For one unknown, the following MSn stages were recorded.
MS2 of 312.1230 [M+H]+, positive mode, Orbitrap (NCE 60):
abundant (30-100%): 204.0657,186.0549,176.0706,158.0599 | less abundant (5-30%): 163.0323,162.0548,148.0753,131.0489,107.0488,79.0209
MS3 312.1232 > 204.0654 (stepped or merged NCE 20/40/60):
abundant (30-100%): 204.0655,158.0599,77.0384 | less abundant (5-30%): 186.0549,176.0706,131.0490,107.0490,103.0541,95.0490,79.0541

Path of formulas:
C18H18NO4+ -(C7H8O)-> C11H10NO3+
{"formula": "C18H17NO4", "smiles": "C1=CC2CC1C1C(=O)N(c3ccc(OC(C)=O)cc3C)C(=O)C21"}
